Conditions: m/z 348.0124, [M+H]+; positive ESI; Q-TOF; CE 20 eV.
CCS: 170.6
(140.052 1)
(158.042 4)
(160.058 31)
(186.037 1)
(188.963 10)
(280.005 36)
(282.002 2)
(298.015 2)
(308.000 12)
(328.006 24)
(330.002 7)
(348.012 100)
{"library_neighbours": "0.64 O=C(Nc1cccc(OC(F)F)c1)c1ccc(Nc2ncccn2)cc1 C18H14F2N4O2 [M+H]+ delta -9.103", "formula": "C13H9Cl2F2N3O2", "groups": "amide; pyridine; aryl chloride", "smiles": "O=C(Nc1ncc(Cl)cc1Cl)c1oc(C2CC2)nc1C(F)F"}
